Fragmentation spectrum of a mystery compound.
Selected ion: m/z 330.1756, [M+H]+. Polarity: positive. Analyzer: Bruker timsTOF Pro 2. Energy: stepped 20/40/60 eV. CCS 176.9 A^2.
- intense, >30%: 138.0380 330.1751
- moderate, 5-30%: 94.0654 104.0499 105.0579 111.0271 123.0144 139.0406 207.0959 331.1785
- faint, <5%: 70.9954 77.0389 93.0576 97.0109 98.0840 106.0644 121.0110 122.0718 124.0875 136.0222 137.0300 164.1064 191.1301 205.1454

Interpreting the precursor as [M+H]+ gives M = 330.1756 - 1.0073, i.e. 329.1683 Da.
Mass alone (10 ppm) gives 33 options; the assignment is C17H23N5S, error +2.8 ppm, RDBE 9.
Working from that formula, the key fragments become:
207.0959 C11H15N2S+, loss of C6H9N3
138.0380 C7H8NS+, loss of C10H16N4
124.0875 C6H10N3+, loss of C11H14N2S
123.0144 C6H5NS+, loss of C11H19N4
94.0654 C6H8N+, loss of C11H16N4S
Putative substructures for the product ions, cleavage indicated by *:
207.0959 *C1CCN(Cc2cnc(C3CC3)s2)C1
138.0380 *Cc1cnc(C2CC2)s1
124.0875 *N(C)Cc1ncccn1
123.0144 *c1cnc(C2CC2)s1
Spectrum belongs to 1-[(2-cyclopropyl-1,3-thiazol-5-yl)methyl]-N-methyl-N-[(pyrimidin-2-yl)methyl]pyrrolidin-3-amine (C17H23N5S); structure given as CN(Cc1ncccn1)C1CCN(Cc2cnc(C3CC3)s2)C1.
